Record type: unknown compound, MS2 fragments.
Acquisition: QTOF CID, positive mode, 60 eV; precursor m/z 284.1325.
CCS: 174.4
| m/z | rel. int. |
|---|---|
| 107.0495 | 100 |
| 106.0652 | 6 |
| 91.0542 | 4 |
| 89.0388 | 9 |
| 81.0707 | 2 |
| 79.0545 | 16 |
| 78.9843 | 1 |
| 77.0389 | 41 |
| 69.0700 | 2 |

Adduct [M+H]+ -> M = 284.1325 - 1.0073 = 283.1252 Da
For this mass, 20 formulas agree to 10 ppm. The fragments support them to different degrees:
C14H19ClFN3 +0.2 ppm, 99%
C14H21NO3S +3.6 ppm, 100%
C15H14FN5 +6.7 ppm, 99%
C11H17N5O4 -10.0 ppm, 99%
Anyone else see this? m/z 78.9843 fits CH3O2S+ from C14H21NO3S but nothing from C15H14FN5.
Of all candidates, C14H21NO3S explains the product ions best (+3.6 ppm, RDBE 5).
Fragment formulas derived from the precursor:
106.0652 C7H8N+, loss of C7H14O3S
91.0542 C7H7+, loss of C7H15NO3S; benzyl/tropylium
89.0388 C7H5+, loss of C7H17NO3S
79.0545 C6H7+, loss of C8H15NO3S
77.0389 C6H5+, loss of C8H17NO3S; phenyl
The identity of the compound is CC1COCCC1NCc1ccc(S(C)(=O)=O)cc1, formula C14H21NO3S.
